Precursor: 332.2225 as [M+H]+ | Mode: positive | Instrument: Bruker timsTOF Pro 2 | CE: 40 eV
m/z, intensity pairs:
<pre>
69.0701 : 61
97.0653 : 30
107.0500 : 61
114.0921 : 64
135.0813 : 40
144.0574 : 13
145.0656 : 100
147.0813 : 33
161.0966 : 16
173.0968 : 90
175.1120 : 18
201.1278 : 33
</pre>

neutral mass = 331.2147
precursor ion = C20H30NO3+
fragments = 173.0968 C12H13O+; 145.0656 C10H9O+; 114.0921 C6H12NO+
formula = C20H29NO3
rdbe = 7
groups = amide, benzene ring
smiles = CCOc1ccc(C2(CNC(=O)C3CCCC3)CCOCC2)cc1
